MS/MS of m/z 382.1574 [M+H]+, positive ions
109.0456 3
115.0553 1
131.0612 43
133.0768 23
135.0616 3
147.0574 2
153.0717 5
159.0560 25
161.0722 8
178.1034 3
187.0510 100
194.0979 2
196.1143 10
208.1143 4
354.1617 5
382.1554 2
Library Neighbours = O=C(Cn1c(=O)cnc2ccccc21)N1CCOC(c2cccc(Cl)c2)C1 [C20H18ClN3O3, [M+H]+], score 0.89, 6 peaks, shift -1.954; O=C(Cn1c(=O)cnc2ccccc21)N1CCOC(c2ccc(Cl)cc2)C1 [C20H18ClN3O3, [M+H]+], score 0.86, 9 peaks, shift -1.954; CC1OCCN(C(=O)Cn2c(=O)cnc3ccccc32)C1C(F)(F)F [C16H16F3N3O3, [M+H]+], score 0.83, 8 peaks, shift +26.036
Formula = C21H20FN3O3
Fragments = 354.1617 C20H21FN3O2+; 208.1143 C12H15FNO+; 196.1143 C11H15FNO+; 178.1034 C11H13FN+; 153.0717 C9H10FO+
Neutral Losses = CO (carbon monoxide) to 354.1617
Rdbe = 13
Smiles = CC1C(c2cccc(F)c2)OCCN1C(=O)Cn1c(=O)cnc2ccccc21
Instrument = Bruker timsTOF Pro 2
Collision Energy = 40 eV
Ccs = 186.8
